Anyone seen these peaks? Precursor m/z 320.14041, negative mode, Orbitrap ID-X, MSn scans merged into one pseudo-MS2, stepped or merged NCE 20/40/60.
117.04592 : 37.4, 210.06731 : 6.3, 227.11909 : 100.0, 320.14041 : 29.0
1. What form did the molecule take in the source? [M-H]-
2. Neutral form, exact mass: 321.1477
3. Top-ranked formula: C19H19N3O2
4. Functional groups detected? amide; benzene ring; pyridine
5. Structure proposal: O=C(Nc1ccc(-c2nc3ncccc3o2)cc1)C1CCCCC1
6. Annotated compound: N-(4-[1,3]oxazolo[4,5-b]pyridin-2-ylphenyl)cyclohexanecarboxamide
